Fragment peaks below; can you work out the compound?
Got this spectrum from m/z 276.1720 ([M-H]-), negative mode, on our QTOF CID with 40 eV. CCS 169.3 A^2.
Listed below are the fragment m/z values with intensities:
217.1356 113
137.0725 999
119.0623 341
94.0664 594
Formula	C15H23N3O2
Groups	amide
Smiles	[nH]1c(C)cc(C)c1C(=O)NC1(CC(N)=O)CCCCC1
